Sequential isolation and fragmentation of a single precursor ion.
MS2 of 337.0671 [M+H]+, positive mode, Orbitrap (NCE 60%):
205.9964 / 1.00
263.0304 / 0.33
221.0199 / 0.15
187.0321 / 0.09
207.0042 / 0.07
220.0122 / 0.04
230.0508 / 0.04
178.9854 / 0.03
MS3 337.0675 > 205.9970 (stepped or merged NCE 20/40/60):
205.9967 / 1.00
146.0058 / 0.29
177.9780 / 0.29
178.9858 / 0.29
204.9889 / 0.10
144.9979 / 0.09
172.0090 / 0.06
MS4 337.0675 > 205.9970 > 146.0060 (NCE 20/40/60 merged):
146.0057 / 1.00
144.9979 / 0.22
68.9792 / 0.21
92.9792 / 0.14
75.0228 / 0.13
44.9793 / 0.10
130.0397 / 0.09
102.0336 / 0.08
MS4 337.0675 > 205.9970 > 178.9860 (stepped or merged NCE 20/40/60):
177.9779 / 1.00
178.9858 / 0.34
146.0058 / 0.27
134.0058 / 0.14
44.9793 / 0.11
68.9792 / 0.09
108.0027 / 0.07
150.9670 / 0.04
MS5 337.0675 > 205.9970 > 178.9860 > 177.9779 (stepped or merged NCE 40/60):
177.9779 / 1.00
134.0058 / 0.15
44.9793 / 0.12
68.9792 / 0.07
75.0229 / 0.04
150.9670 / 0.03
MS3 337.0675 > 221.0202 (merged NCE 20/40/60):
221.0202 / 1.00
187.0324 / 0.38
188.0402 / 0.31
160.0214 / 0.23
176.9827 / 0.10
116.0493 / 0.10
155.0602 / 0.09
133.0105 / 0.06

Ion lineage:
C15H17N2O3S2+ -(C6H11O3)-> C9H6N2S2+ -(CH2NS)-> C8H4NS+
C15H17N2O3S2+ -(C6H11O3)-> C9H6N2S2+ -(CHN)-> C8H5NS2+ -(H)-> C8H4NS2+
C15H17N2O3S2+ -(C5H8O3)-> C10H9N2S2+
{"formula": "C15H16N2O3S2", "smiles": "CCOC(=O)C1CCc2sc3ncnc(SCC(C)=O)c3c21"}
